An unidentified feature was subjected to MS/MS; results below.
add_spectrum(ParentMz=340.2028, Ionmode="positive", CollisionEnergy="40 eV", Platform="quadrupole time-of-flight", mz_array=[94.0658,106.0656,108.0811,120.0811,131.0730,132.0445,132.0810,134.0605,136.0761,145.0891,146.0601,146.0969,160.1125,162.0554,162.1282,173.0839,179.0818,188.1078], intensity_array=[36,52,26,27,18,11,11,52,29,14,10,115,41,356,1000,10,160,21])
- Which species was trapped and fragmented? [M+H]+
- Neutral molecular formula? C20H25N3O2
- Propose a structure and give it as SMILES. CCc1c(C(=O)N2c3ccccc3C(C)(C)C2C)[nH]c(C)c1C(N)=O
